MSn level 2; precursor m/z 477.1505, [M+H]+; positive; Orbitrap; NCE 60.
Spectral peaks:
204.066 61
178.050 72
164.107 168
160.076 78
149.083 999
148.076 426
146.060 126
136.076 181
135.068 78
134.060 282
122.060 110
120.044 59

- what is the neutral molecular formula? C22H24N2O10
- Which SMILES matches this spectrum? O=C(O)CN(CC(=O)O)c1ccccc1OCCOc1ccccc1N(CC(=O)O)CC(=O)O
- So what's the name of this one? BAPTA
